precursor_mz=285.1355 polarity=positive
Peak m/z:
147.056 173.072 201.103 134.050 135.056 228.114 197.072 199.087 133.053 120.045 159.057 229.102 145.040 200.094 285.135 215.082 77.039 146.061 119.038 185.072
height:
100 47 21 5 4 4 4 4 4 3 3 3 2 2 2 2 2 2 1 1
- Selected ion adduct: [M+H]+
- Formula: C15H16N4O2
- Calc. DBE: 10
- Please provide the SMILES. Cc1noc(C2CCN(c3nc4ccccc4o3)CC2)n1
- Instrument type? Bruker timsTOF Pro 2
- Energy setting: 40 eV
- Collision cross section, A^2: 168.1
